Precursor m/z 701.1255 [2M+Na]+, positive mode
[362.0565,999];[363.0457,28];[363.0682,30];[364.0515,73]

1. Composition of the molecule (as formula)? C17H13N3O3S
2. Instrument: Bruker timsTOF Pro 2
3. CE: 20 eV
4. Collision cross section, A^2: 255.6
